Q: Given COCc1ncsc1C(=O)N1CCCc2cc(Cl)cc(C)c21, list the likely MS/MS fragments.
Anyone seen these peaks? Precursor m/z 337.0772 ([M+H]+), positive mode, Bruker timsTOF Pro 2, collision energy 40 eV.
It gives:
5-30%: [269.075, 249.026, 244.052, 98.006]
above 30% of base peak: [277.057, 250.046, 178.043, 126.001]
